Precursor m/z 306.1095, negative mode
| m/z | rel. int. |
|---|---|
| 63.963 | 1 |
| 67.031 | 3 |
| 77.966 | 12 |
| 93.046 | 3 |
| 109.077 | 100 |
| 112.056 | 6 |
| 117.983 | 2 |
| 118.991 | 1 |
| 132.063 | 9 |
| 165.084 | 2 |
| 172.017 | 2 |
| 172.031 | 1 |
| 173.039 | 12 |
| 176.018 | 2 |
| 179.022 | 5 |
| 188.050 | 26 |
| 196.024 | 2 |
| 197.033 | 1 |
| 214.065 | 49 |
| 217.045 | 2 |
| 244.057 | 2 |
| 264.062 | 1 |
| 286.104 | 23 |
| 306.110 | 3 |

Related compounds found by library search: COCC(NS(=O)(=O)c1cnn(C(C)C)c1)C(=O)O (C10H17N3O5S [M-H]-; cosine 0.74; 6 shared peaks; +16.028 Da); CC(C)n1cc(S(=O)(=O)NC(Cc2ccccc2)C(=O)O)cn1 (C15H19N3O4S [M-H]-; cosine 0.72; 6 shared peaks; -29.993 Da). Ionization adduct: [M-H]-. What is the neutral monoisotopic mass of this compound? 307.1166. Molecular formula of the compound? C12H19F2N3O2S. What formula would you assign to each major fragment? 286.104 C12H17FN3O2S-, 214.065 C8H12N3O2S-, 188.050 C6H10N3O2S-, 173.039 C6H9N2O2S-, 132.063 C6H8F2N-, 112.056 C6H7FN-, 109.077 C6H9N2-, 77.966 NO2S-. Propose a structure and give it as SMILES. CC(C)n1cc(S(=O)(=O)NC2CCC(F)(F)CC2)cn1. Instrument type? Bruker timsTOF Pro 2. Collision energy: 40 eV. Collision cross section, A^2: 170.9.
